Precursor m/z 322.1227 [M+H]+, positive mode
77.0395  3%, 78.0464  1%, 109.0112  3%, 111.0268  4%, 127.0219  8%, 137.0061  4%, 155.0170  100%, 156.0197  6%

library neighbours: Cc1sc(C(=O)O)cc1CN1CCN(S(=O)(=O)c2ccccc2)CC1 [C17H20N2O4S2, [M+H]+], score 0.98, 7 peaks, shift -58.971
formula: C15H19N3O3S
fragments: 155.0170 C7H7O2S+, 137.0061 C7H5OS+, 127.0219 C6H7OS+, 111.0268 C6H7S+, 109.0112 C6H5S+
smiles: Cc1noc(C2CCCN(Cc3cc(C(=O)O)sc3C)C2)n1
instrument: Bruker timsTOF Pro 2
collision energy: 40 eV
ccs: 180.9
